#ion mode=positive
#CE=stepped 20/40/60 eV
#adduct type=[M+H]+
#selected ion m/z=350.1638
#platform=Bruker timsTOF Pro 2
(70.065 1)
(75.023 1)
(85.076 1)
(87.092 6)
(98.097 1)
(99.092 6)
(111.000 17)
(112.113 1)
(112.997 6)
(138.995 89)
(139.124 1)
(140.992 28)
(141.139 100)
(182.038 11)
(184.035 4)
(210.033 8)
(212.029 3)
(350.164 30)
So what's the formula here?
C18H24ClN3O2
Which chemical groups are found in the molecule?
amide, tertiary amine, benzene ring, piperazine, aryl chloride
Proposed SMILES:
CC(NC(=O)c1ccc(Cl)cc1)C(=O)N1CCN(C2CCC2)CC1
